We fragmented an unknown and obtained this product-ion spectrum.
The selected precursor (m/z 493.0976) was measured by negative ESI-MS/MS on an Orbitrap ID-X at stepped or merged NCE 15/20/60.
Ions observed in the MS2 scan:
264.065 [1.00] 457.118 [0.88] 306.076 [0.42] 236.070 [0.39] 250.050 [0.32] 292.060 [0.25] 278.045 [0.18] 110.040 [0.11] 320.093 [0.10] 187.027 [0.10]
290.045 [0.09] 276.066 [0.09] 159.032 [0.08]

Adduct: [M+Cl]-
Neutral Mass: 458.1278
Fragments: 320.093 C19H14NO4-, 306.076 C18H12NO4-, 278.045 C16H8NO4-
Formula: C26H19FN2O5
Smiles: O=C(Cn1cc(C(=O)c2ccccc2)c(=O)c2cc3c(cc21)OCCO3)Nc1ccc(F)cc1
